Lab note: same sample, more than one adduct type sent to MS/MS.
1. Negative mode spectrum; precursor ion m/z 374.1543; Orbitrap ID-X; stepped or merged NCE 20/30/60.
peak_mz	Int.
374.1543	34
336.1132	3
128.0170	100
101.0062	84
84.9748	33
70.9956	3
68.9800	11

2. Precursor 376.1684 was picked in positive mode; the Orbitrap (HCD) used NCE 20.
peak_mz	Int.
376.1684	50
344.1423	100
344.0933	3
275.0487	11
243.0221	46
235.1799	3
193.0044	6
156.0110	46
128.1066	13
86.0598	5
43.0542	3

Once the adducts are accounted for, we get 375.1616 from 374.1543 as [M-H]-, 375.1611 from 376.1684 as [M+H]+.
Question: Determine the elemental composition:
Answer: C19H25N3O3S
Question: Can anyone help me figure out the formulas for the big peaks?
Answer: from the [M+H]+ precursor, 344.1423 C18H22N3O2S+; 275.0487 C13H11N2O3S+; 243.0221 C12H7N2O2S+; 156.0110 C6H6NO2S+; 128.1066 C7H14NO+
Question: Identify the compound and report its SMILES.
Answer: CCCN(CCC)C(=O)c1ccc(NC(=O)c2scnc2COC)cc1
